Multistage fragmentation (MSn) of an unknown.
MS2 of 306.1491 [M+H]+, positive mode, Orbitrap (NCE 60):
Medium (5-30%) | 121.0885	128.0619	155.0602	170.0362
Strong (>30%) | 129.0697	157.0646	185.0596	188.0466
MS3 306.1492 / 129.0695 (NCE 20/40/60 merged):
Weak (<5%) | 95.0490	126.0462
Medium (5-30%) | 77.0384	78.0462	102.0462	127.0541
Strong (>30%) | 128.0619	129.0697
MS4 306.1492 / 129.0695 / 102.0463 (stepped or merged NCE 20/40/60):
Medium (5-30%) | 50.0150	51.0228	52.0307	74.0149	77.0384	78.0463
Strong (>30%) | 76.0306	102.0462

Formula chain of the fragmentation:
C20H20NO2+, minus C10H11NO2 gives C10H9+, minus C2H3 gives C8H6+
Deduce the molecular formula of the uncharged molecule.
C20H19NO2
Assigned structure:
COc1c(C(=O)Nc2ccc(C)cc2C)ccc2ccccc12
